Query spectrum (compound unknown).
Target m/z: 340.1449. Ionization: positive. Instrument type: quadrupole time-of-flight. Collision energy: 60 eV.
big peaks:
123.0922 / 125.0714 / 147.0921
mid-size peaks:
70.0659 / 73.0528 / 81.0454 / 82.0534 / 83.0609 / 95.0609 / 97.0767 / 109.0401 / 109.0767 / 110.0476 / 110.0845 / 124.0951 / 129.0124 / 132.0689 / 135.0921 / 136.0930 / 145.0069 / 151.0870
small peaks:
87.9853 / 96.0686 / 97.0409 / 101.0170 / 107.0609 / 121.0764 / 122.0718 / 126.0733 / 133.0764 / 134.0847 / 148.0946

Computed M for [M+H]+: 340.1449 - 1.0073 = 339.1376
Accurate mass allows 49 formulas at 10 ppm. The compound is C14H21N5O3S (+3.3 ppm, 7 rings plus double bonds).
Fragment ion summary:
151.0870 C8H11N2O+, loss of C6H11N3O2S
147.0921 C9H11N2+, loss of C5H11N3O3S
135.0921 C8H11N2+, loss of C6H11N3O3S
129.0124 C4H5N2OS+, loss of C10H17N3O2
123.0922 C7H11N2+, loss of C7H11N3O3S
95.0609 C5H7N2+, loss of C9H15N3O3S
83.0609 C4H7N2+, loss of C10H15N3O3S
81.0454 C4H5N2+, loss of C10H17N3O3S
70.0659 C4H8N+, loss of C10H14N4O3S; pyrrolinium (proline/pyrrolidine immonium)
Bond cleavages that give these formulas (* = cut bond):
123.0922 *CC(*)c1nc(C)c(C)[nH]1
95.0609 *c1nc(C)c(C)[nH]1
83.0609 *c1cn(C)cn1
81.0454 *c1cn(C)cn1
The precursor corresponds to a C14H21N5O3S species with structure O=S(=O)(c1cn(C)cn1)N1CC(OC)CC1c1nc(C)c(C)[nH]1.
